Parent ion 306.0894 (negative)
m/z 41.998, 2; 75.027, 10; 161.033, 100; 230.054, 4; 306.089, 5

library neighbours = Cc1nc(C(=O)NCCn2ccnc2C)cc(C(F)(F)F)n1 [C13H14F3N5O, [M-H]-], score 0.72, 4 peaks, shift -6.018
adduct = [M-H]-
formula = C12H16F3N3OS
fragments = 230.054 C9H7F3N3O-; 161.033 C6H4F3N2-; 75.027 C3H7S-
diagnostic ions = 41.998 = cyanate
rdbe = 5
smiles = CC(C)SCCNC(=O)Nc1cc(C(F)(F)F)ccn1
instrument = Orbitrap ID-X
collision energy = NCE 20
